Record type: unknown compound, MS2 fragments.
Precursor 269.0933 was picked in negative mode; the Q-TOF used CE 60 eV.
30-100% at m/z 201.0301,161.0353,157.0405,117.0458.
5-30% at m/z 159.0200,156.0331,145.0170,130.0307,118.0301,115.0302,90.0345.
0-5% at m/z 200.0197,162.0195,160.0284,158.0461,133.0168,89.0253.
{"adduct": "[M-H]-", "formula": "C15H14N2O3", "smiles": "O=C(CC1C=CCC1)Nc1ccc2c(c1)C(=O)NC2=O"}
